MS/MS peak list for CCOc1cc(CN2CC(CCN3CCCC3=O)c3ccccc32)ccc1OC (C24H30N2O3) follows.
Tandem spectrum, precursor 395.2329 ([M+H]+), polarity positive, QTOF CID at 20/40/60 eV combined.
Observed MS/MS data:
# short
94.0417 [C6H6O+],243.1496 [C15H19N2O+]
# medium
122.0366 [C7H6O2+],395.2333 [C24H31N2O3+]
# tall
165.0917 [C10H13O2+],137.0601 [C8H9O2+]
CCS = 195.8
